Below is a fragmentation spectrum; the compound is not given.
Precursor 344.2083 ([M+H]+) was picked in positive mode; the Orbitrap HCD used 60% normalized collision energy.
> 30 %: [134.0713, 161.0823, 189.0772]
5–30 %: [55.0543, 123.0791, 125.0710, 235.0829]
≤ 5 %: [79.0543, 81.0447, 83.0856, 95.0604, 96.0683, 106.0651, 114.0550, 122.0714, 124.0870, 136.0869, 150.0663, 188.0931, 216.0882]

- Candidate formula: C18H25N5O2
- Which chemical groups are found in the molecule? amide; pyrazole; pyrimidine
- Which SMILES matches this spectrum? n1c(C)cc(C)nc1-n1[nH]c(C(=O)N(CC)C2CCCCC2)cc1=O
